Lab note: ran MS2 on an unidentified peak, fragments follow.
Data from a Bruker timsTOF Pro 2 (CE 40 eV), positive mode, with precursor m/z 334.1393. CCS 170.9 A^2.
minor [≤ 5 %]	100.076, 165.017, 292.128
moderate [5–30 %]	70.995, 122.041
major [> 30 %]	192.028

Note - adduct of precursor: [M+H]+
Provide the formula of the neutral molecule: C17H20FN3OS
Unsaturation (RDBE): 9
Functional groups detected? amide; tertiary amine; benzene ring; thiazole; aryl fluoride
Identify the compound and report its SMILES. CC(=O)N1CCCN(Cc2csc(-c3ccccc3F)n2)CC1
